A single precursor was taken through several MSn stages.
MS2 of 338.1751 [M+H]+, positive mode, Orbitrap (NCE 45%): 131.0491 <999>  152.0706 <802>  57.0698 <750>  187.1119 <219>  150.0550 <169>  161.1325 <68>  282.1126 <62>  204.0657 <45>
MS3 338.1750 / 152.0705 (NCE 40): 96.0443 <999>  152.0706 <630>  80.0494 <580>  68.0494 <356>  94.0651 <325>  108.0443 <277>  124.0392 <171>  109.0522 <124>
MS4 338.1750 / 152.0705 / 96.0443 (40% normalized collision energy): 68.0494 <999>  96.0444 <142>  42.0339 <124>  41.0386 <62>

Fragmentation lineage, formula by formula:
C21H24NO3+, minus C13H14O gives C8H10NO2+, minus C3H4O gives C5H6NO+
Question: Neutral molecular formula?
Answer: C21H23NO3
Question: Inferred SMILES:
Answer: CC(C)(C)c1ccc(C=CC(=O)Nc2ccc3c(c2)OCCO3)cc1
